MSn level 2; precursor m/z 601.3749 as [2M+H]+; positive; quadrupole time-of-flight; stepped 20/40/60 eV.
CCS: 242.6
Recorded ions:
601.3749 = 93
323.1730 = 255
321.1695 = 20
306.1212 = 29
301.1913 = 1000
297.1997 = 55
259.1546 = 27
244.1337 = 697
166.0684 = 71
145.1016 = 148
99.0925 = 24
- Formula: C18H24N2O2
- Structure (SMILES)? C1CN(C(=O)C2CC(=O)NC2(C)C)C(C)(c2ccccc2)C1
- What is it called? 5,5-dimethyl-4-(2-methyl-2-phenylpyrrolidine-1-carbonyl)pyrrolidin-2-one
